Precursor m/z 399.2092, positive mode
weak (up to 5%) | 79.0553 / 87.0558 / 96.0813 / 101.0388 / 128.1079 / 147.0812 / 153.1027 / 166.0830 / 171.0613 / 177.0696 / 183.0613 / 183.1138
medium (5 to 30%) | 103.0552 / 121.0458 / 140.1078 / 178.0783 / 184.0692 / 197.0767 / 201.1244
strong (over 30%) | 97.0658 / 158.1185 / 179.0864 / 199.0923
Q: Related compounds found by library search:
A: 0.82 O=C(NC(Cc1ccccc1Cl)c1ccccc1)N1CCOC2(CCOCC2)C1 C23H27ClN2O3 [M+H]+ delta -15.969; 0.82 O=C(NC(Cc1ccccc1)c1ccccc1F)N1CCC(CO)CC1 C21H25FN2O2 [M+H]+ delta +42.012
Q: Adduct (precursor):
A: [M+H]+
Q: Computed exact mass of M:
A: 398.2006
Q: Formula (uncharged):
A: C23H27FN2O3
Q: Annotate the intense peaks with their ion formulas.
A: 199.0923 C14H12F+, 158.1185 C8H16NO2+, 97.0658 C6H9O+
Q: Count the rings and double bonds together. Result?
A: 11
Q: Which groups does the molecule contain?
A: urea, benzene ring, morpholine, aryl fluoride
Q: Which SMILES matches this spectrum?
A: C(=O)(NC(Cc1ccccc1)c1ccccc1F)N1CCOC2(CCOCC2)C1
Q: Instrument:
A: Bruker timsTOF Pro 2
Q: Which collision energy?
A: 40 eV
Q: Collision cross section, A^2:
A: 192.2
